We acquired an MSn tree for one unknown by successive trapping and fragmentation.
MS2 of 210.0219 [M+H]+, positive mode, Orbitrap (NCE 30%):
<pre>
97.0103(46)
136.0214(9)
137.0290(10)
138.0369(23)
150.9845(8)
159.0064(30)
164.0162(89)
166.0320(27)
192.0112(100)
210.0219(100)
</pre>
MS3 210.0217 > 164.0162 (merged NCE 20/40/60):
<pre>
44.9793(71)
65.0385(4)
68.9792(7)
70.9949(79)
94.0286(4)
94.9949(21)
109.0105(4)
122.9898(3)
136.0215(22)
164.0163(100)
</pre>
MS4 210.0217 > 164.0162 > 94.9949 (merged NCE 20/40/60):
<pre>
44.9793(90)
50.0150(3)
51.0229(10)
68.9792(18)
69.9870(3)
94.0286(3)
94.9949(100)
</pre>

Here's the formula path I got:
C9H8NO3S+ -(CH2O2)-> C8H6NOS+
What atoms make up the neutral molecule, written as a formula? C9H7NO3S
2D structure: Cc1nc(-c2cc(C(=O)O)co2)cs1
What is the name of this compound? 5-(2-methyl-1,3-thiazol-4-yl)furan-3-carboxylic acid
